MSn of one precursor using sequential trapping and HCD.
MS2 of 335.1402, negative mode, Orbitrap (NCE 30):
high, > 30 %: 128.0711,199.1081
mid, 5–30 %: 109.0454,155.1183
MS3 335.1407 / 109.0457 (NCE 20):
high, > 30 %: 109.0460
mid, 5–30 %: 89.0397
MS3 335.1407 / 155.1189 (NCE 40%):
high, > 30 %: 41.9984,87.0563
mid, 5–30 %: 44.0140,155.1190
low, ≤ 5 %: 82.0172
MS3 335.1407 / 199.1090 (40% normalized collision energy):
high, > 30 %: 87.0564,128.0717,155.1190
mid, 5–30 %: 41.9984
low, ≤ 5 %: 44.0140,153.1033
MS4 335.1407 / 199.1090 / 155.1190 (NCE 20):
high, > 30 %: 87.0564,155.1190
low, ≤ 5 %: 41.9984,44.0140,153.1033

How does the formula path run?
C17H20FN2O4-, minus C10H14N2O4 gives C7H6F-
C17H20FN2O4-, minus C9H5FO3 gives C8H15N2O-
C17H20FN2O4-, minus C8H5FO gives C9H15N2O3-, minus CO2 gives C8H15N2O-
{"adduct": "[M-H]-", "formula": "C17H21FN2O4", "smiles": "CN(CC(=O)N1CCCC(C(=O)O)C1)C(=O)Cc1ccccc1F"}
